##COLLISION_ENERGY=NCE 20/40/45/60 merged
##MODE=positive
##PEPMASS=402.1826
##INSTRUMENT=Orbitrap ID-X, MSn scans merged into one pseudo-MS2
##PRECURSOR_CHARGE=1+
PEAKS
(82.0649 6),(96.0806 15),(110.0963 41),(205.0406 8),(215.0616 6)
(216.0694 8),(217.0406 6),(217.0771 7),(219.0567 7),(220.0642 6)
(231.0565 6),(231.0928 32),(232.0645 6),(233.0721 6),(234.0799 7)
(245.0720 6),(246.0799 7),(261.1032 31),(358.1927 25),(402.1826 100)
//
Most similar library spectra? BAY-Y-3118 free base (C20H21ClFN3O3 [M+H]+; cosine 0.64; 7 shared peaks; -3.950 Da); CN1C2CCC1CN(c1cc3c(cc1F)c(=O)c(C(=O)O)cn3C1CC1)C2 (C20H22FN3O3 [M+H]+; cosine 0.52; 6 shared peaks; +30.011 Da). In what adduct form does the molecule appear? [M+H]+. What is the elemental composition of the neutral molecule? C21H24FN3O4. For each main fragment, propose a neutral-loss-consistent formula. 358.1927 C20H25FN3O2+; 261.1032 C14H14FN2O2+; 231.0928 C13H12FN2O+; 110.0963 C7H12N+; 96.0806 C6H10N+. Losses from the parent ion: CO2 (carbon dioxide) to 358.1927. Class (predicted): Organoheterocyclic compounds > Quinolines and derivatives > Quinoline carboxylic acids. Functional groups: carboxylic acid, methoxy, secondary amine, aniline nitrogen, benzene ring, pyridine, piperidine. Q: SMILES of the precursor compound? COc1c(N2CC3CCCNC3C2)c(F)cc2c(=O)c(C(=O)O)cn(C3CC3)c12. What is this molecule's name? Moxifloxacin.
